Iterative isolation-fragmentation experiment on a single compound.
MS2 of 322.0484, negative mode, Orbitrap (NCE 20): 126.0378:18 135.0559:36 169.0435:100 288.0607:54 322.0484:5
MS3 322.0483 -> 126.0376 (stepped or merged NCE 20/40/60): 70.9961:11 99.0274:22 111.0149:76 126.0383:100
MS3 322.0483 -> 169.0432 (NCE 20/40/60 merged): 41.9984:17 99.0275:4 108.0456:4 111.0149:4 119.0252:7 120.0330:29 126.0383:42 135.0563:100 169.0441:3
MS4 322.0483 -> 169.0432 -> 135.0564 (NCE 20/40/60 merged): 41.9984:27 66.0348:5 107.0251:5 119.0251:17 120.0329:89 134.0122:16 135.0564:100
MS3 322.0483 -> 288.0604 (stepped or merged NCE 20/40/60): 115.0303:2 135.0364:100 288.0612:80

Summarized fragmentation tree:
C14H13FN3OS2- -(C8H5FN2OS)-> C6H8NS-
C14H13FN3OS2- -(C7H4FNS)-> C7H9N2OS- -(H2S)-> C7H7N2O-
C14H13FN3OS2- -(H2S)-> C14H11FN3OS-
adduct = [M-H]-
formula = C14H14FN3OS2
smiles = Cc1sc(NC(=S)Nc2ccc(F)cc2)c(C(N)=O)c1C
